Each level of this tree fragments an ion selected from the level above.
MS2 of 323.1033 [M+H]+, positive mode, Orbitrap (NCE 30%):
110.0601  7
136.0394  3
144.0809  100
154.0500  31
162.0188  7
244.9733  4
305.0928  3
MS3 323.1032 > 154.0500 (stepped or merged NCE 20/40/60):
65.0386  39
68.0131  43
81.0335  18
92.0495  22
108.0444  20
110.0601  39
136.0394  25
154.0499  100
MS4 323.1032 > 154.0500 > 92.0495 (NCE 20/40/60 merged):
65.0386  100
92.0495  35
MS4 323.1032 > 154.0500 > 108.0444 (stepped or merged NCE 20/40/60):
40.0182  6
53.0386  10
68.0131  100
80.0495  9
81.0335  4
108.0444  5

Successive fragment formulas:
C18H15N2O4+ -(C11H7NO)-> C7H8NO3+ -(CH2O3)-> C6H6N+
C18H15N2O4+ -(C11H7NO)-> C7H8NO3+ -(CH2O2)-> C6H6NO+
1. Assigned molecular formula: C18H14N2O4
2. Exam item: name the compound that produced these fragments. FzM1.8
3. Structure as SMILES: O=C(Nc1cc(O)cc(C(=O)O)c1)Nc1ccc2ccccc2c1
